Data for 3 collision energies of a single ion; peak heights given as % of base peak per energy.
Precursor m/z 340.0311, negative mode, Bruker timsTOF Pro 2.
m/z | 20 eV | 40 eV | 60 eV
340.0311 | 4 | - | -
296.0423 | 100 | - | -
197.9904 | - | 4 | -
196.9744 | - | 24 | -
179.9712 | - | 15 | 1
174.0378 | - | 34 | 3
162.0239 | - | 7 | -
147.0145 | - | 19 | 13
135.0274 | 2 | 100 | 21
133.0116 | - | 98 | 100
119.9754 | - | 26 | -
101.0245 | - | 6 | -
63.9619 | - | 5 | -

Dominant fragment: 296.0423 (C13H14NO3S2-) at low energy, 133.0116 (C8H5S-) at high energy.
1. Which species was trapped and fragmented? [M-H]-
2. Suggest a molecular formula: C14H15NO5S2
3. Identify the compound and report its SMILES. c1sc2ccccc2c1S(=O)(=O)N1CCOCC1CC(=O)O
